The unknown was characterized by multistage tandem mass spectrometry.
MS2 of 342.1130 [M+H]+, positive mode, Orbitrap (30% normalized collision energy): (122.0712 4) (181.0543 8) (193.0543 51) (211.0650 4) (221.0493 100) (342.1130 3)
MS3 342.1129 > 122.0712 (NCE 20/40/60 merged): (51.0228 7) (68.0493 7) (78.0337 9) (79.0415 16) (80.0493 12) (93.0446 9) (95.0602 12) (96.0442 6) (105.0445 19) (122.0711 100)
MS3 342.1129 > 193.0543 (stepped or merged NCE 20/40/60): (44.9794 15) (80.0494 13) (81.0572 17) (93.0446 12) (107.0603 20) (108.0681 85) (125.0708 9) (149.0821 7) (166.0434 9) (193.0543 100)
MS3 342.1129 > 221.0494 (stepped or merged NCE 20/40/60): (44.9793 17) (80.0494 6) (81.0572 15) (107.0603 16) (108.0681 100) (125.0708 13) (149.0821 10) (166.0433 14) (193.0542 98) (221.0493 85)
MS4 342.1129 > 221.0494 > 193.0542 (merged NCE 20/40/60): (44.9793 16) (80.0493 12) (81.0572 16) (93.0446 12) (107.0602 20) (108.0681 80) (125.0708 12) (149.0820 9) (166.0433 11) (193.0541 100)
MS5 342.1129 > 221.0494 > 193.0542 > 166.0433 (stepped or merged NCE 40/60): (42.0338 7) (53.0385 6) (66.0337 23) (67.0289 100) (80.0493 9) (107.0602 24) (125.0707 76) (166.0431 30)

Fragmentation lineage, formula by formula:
C15H16N7OS+ -(C9H8N4OS)-> C6H8N3+
C15H16N7OS+ -(C7H7N3O)-> C8H9N4S+
C15H16N7OS+ -(C6H7N3)-> C9H9N4OS+ -(CO)-> C8H9N4S+ -(CHN)-> C7H8N3S+
Formula	C15H15N7OS
Smiles	c1(C=NNC(=O)CSc2nc3nc(C)cc(C)n3n2)cccnc1
Name	2-[(5,7-dimethyl[1,2,4]triazolo[1,5-a]pyrimidin-2-yl)sulfanyl]-N'-(3-pyridinylmethylene)acetohydrazide
